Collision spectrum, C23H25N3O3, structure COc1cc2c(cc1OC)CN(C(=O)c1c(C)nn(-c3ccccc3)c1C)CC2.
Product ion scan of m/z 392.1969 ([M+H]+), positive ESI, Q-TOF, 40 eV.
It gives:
392.1972 18
376.1661 21
348.1712 4
228.1134 15
220.0972 11
205.0737 11
204.0663 3
199.0868 100
189.0788 10
176.0707 5
173.1077 3
172.0760 3
171.0921 5
159.0648 3
130.0656 3
